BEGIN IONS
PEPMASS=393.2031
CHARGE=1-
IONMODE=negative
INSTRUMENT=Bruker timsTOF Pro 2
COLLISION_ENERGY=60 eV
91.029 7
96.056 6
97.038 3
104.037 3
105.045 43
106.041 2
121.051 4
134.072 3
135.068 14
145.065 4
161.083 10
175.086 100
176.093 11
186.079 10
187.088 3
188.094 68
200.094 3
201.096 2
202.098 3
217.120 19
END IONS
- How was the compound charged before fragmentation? [M-H]-
- Exact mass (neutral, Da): 394.2117
- Candidate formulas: C13H30N8O4S (-1.8 ppm), C19H25F3N6 (+2.8 ppm), C21H26N6O2 (-3.4 ppm), C20H31ClN4O2 (-8.1 ppm); 67 CHNOPSFCl formulas within 10 ppm
- Identify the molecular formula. C21H26N6O2
- Predicted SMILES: CCc1nnc(C2CN(C(=O)CCCc3ccc(OC)cc3)Cc3c[nH]nc32)[nH]1
